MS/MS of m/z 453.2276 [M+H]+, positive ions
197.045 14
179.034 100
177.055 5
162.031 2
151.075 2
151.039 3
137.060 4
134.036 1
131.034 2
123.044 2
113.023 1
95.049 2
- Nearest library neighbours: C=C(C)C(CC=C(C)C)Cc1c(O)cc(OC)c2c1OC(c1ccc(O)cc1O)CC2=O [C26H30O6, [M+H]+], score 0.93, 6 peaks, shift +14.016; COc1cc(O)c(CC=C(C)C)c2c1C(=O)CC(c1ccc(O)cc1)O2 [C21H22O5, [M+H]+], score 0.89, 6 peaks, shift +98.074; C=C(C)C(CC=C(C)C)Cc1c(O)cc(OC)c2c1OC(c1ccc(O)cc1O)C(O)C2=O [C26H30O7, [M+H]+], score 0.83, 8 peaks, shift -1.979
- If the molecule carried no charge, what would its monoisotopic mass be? 452.2199
- What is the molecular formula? C27H32O6
- Can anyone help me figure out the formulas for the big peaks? 179.034 C9H7O4+; 177.055 C10H9O3+; 151.039 C8H7O3+; 137.060 C8H9O2+
- What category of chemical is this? Phenylpropanoids and polyketides > Flavonoids > Flavans
- Which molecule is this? (2S)-2'-methoxykurarinone
- Assigned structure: C=C(C)C(CC=C(C)C)Cc1c(O)cc(OC)c2c1OC(c1ccc(O)cc1OC)CC2=O
- Instrument: Orbitrap ID-X
- Collision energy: NCE 60%
